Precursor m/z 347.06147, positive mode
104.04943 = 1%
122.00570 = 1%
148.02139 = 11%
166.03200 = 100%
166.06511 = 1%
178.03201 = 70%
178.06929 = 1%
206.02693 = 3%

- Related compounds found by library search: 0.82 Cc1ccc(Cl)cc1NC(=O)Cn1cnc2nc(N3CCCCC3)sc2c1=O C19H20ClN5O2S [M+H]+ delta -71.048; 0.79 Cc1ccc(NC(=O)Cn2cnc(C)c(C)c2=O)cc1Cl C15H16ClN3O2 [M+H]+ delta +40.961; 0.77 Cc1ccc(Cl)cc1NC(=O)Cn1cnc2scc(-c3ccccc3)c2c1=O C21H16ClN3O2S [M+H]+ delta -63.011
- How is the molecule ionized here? [M+H]+
- Predicted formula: C17H15ClN2O2S
- Assign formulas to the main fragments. 178.03201 C9H8NOS+, 166.03200 C8H8NOS+, 148.02139 C8H6NS+
- Structure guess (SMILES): Cc1cc2c(=O)n(CC(=O)Nc3cc(Cl)ccc3C)ccc2s1
- MS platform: Orbitrap ID-X
- CE: NCE 60%
